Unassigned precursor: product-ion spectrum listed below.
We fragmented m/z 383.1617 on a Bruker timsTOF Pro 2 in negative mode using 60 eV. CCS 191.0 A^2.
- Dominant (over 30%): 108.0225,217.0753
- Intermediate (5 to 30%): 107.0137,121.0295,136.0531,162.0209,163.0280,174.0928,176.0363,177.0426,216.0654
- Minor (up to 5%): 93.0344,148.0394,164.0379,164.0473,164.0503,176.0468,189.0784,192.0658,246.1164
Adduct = [M-H]-
Formula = C21H24N2O5
Smiles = CCOc1cc(C(=O)N2CCC(C(=O)O)CC2)ccc1OCc1cccnc1
Name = 1-{3-ethoxy-4-[(pyridin-3-yl)methoxy]benzoyl}piperidine-4-carboxylic acid
